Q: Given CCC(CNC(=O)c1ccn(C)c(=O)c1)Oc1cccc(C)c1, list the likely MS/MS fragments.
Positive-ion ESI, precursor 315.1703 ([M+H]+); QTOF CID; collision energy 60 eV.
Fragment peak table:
MZ | Rel. Int. | label
:-: | :-: | :-:
77.0384 | 6.8 | C6H5+
78.0337 | 31.5 | C5H4N+
79.0544 | 16.0 | C6H7+
80.0495 | 98.0 | C5H6N+
81.0699 | 20.1 | C6H9+
82.0652 | 4.8 | C5H8N+
84.0443 | 22.4 | C4H6NO+
91.0544 | 11.5 | C7H7+
94.0414 | 8.5 | C6H6O+
108.0451 | 45.7 | C6H6NO+
109.0526 | 100.0 | C6H7NO+
125.0713 | 21.4 | C6H9N2O+
135.0557 | 5.4 | C7H7N2O+
136.0400 | 19.5 | C7H6NO2+
136.0763 | 85.7 | 
138.1039 | 6.0 | 
150.0921 | 9.2 | C9H12NO+
153.0662 | 43.5 | C7H9N2O2+
177.0667 | 4.6 | C9H9N2O2+
193.0976 | 5.3 | C10H13N2O2+
CCS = 172.1
